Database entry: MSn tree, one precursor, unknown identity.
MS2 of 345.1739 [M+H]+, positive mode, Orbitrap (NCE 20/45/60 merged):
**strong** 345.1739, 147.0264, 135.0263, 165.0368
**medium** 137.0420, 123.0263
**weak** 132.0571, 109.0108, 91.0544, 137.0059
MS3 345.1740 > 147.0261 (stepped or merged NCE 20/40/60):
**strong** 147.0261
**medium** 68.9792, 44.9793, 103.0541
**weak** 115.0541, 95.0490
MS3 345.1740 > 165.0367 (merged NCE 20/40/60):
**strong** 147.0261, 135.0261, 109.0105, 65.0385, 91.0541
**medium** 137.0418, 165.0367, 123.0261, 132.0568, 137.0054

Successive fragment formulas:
C18H25N4OS+ -(C9H18N4O)-> C9H7S+
C18H25N4OS+ -(C9H16N4)-> C9H9OS+
FORMULA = C18H24N4OS
SMILES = CCSc1ccccc1C(=O)N1CCN(c2nccn2CC)CC1
